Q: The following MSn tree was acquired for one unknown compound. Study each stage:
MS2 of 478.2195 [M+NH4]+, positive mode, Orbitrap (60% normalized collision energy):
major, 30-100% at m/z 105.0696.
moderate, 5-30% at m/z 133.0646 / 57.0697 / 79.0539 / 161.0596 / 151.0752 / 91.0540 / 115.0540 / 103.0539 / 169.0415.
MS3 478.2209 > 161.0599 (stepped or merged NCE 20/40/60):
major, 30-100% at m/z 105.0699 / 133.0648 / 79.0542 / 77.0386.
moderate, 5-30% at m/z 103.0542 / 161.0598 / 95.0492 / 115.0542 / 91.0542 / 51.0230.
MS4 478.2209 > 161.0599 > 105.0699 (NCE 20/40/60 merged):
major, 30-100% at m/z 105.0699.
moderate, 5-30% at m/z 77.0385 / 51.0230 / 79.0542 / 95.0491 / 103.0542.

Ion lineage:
C22H37ClNO8+ -(C12H28ClNO6)-> C10H9O2+ -(C2O2)-> C8H9+
Formula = C22H33ClO8
Class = Lipids and lipid-like molecules > Prenol lipids > Monoterpenoids
Smiles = CC(=O)OC1CC2C(COC(=O)CC(C)C)=COC(OC(=O)CC(C)C)C2C1(O)CCl
Name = Chlorovaltrate K
